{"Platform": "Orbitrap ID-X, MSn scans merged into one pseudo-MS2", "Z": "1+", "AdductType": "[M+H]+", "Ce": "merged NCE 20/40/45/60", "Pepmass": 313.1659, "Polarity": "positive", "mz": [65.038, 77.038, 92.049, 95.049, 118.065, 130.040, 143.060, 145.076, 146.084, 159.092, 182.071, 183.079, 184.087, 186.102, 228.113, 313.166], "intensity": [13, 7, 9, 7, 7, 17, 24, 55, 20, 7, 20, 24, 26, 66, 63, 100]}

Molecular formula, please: C17H20N4O2. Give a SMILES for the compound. Cc1nc2ccccc2nc1N1CCOC(C(=O)NC2CC2)C1.
